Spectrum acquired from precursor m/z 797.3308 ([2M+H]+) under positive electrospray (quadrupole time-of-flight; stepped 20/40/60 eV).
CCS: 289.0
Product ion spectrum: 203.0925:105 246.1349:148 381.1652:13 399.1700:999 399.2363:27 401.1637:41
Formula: C20H23ClN6O
Precursor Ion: C40H47Cl2N12O2+
Fragments: 399.1700 C20H24ClN6O+, 246.1349 C12H16N5O+, 203.0925 C10H11N4O+
Smiles: Cc1nn(C)c(C)c1-c1cc(C(=O)N2CCNCC2c2cccc(Cl)c2)[nH]n1
